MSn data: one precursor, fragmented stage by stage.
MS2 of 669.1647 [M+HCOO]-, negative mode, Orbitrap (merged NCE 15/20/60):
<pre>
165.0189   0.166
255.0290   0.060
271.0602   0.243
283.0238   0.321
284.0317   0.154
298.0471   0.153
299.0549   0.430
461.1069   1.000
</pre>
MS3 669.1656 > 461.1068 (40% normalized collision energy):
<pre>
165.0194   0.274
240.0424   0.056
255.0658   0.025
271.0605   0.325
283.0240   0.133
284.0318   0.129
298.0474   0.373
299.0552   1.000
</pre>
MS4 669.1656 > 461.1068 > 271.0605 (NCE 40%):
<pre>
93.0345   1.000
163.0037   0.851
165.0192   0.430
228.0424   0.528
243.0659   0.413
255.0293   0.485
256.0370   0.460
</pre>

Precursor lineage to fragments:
C29H33O18- -(C7H12O7)-> C22H21O11- -(C7H10O6)-> C15H11O5-
1. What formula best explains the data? C28H32O16
2. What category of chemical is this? Flavonoids / Flavonoid glycosides
3. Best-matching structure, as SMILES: COc1cc(O)c2c(=O)c(OC3OC(CO)C(O)C(O)C3O)c(-c3ccc(OC4OC(CO)C(O)C(O)C4O)cc3)oc2c1
4. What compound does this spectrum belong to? Complanatuside
